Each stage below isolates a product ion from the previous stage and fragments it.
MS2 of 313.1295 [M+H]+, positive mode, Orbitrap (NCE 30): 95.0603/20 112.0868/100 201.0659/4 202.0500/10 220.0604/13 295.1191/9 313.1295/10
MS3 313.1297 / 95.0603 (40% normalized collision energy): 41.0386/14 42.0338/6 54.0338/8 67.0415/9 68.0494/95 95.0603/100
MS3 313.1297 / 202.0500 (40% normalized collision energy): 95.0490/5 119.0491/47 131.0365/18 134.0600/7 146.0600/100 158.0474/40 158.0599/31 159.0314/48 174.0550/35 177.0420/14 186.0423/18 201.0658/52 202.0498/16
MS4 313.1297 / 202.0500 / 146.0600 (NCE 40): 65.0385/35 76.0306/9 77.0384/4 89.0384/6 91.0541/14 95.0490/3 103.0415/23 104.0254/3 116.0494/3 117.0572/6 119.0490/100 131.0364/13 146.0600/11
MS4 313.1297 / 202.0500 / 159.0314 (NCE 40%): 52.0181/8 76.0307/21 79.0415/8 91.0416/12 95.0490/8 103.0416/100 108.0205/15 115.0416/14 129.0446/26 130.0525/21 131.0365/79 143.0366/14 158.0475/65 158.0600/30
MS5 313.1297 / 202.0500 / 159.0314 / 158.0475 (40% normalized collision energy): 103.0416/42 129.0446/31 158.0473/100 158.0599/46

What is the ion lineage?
C16H17N4O3+, minus C11H10N2O3 gives C5H7N2+
C16H17N4O3+, minus C5H9N3 gives C11H8NO3+, minus C2O2 gives C9H8NO+
C16H17N4O3+, minus C5H9N3 gives C11H8NO3+, minus C2H3O gives C9H5NO2+
Elemental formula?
C16H16N4O3
Connectivity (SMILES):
COc1ccc2c(=O)c(C(=O)NCCc3cnc[nH]3)c[nH]c2c1
